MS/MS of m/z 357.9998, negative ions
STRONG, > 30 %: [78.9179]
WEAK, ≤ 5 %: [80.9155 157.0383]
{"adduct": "[M-H]-", "formula": "C16H11BrFN3O", "name": "2-bromo-6-fluoro-N-(1-phenyl-1H-pyrazol-4-yl)benzamide", "smiles": "O=C(Nc1cnn(-c2ccccc2)c1)c1c(F)cccc1Br", "instrument": "Bruker timsTOF Pro 2", "collision_energy": "40 eV", "ccs": "197.6"}
